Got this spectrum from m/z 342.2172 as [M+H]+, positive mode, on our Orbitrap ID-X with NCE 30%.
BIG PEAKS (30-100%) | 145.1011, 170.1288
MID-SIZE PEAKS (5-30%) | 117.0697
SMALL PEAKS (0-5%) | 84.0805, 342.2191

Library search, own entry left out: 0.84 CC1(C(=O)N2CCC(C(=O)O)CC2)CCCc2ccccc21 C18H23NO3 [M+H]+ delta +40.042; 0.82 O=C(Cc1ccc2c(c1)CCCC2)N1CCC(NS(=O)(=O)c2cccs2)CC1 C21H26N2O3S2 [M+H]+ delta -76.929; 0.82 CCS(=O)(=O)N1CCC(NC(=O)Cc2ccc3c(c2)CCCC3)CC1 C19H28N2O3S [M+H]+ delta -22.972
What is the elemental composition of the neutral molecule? C20H27N3O2
Exercise: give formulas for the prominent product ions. 170.1288 C8H16N3O+, 145.1011 C11H13+, 117.0697 C9H9+
What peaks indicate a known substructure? 84.0805 = tetrahydropyridinium (piperidine type)
Which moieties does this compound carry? amide, urea, benzene ring, piperidine
Give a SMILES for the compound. Cc1ccccc1C1(C(=O)N2CCCC(N3CCNC3=O)C2)CCC1
